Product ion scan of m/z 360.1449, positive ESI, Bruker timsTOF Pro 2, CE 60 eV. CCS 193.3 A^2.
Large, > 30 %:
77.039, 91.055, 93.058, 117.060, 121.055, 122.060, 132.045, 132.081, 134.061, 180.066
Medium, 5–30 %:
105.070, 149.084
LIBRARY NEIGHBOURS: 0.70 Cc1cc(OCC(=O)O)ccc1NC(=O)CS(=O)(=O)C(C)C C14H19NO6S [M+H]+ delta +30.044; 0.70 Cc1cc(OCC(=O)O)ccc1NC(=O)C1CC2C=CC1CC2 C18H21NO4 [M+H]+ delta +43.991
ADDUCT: [M+H]+
CANDIDATE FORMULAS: C19H21NO6 (+2.0 ppm), C14H28Cl2FN3S (+3.1 ppm), C11H24F2N5O2PS (+5.5 ppm), C10H20F3N7O2S (+6.9 ppm); 69 CHNOPSFCl formulas within 10 ppm
FORMULA: C19H21NO6
DIAGNOSTIC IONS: 77.039 = phenyl
RDBE: 10
SMILES: COc1ccc(OC(C)C(=O)Nc2ccc(OCC(=O)O)cc2C)cc1
